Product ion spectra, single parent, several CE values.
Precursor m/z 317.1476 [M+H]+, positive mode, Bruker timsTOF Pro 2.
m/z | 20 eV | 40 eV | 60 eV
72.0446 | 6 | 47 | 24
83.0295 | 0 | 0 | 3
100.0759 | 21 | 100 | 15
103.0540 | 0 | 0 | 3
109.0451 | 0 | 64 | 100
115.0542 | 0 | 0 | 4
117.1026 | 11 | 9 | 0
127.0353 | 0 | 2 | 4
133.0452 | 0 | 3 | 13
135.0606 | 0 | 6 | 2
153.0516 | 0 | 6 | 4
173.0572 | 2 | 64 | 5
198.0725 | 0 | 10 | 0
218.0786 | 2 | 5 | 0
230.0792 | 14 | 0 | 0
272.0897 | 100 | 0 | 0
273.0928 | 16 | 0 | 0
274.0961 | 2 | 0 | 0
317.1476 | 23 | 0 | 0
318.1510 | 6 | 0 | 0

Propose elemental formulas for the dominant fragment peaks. 272.0897 C13H13F3NO2+; 230.0792 C11H11F3NO+; 198.0725 C10H10F2NO+; 173.0572 C9H8F3+; 133.0452 C9H6F+; 117.1026 C5H13N2O+; 100.0759 C5H10NO+; 72.0446 C3H6NO+
Best-fit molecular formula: C15H19F3N2O2
Assigned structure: CN(C)C(=O)CCNC(=O)CC(c1ccccc1)C(F)(F)F
Structure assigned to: N-[2-(dimethylcarbamoyl)ethyl]-4,4,4-trifluoro-3-phenylbutanamide
